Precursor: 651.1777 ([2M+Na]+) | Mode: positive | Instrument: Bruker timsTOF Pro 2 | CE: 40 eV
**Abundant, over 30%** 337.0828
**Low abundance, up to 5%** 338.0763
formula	C13H18N2O5S
